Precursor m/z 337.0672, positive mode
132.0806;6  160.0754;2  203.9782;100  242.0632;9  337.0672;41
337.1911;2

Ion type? [M+H]+. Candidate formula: C15H16N2O3S2. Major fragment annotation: 242.0632 C14H12NOS+, 203.9782 C6H6NO3S2+, 132.0806 C9H10N+. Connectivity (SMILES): CNS(=O)(=O)c1csc(C(=O)N2CCc3cccc(C)c32)c1. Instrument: Orbitrap ID-X. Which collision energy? 20% (normalized).
